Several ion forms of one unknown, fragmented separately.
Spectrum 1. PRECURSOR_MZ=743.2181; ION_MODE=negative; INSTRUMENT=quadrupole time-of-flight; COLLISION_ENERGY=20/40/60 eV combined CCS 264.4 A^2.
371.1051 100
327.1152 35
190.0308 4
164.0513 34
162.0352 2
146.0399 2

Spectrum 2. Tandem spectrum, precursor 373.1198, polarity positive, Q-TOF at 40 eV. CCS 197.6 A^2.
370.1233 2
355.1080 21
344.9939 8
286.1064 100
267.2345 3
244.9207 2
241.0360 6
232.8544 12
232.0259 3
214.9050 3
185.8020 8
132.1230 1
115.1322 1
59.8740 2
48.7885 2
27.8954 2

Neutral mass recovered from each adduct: 372.1127 from 743.2181 as [2M-H]-; 372.1125 from 373.1198 as [M+H]+.
{"formula": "C19H17FN2O5", "fragments": "from the [2M-H]- precursor, 371.1051 C19H16FN2O5-, 327.1152 C18H16FN2O3-, 190.0308 C10H5FNO2-, 164.0513 C9H7FNO-", "name": "5-{[(7-fluoro-2-oxo-1,2,3,4-tetrahydroquinolin-4-yl)formamido]methyl}-2-methoxybenzoic acid", "smiles": "COc1ccc(CNC(=O)C2CC(=O)Nc3cc(F)ccc32)cc1C(=O)O"}
